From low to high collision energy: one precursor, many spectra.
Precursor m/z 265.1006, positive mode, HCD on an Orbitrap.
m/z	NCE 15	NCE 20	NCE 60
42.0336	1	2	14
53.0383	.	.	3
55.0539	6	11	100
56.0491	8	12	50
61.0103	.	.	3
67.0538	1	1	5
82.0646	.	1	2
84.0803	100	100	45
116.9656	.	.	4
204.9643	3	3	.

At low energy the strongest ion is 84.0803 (C5H10N+), but at high energy 55.0539 (C4H7+) outgrows it.
1. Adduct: [M+H]+
2. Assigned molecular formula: C13H16N2O2S
3. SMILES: COc1ccc2nc(OC3CCNCC3)sc2c1
